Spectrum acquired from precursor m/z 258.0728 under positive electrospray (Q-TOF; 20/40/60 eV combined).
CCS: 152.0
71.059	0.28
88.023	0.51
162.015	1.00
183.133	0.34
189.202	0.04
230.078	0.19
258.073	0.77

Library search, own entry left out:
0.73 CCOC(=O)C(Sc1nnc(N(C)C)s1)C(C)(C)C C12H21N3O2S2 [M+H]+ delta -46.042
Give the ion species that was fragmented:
[M+H-CH3OH]+
Determine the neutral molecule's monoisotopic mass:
289.0919
Elemental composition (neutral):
C11H19N3O2S2
Annotated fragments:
230.078 C9H16N3S2+; 162.015 C4H8N3S2+
Ring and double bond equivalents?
4
Deduced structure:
COC(=O)C(Sc1nnc(N(C)C)s1)C(C)(C)C
